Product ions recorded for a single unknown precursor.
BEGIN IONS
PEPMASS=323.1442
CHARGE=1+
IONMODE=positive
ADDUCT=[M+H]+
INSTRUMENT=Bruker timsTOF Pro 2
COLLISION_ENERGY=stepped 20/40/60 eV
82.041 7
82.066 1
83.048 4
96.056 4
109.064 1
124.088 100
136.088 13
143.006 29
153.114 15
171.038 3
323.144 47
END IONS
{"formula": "C16H20ClFN4", "smiles": "CCC(NCc1nnc2n1CCCC2)c1cccc(Cl)c1F"}
